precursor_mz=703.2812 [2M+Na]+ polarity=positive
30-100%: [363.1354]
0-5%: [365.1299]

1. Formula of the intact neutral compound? C16H24N2O4S
2. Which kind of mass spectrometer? Bruker timsTOF Pro 2
3. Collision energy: 20 eV
4. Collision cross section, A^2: 257.1
